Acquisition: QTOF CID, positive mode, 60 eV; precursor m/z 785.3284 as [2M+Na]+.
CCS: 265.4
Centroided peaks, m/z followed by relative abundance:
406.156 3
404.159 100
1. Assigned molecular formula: C21H23N3O4
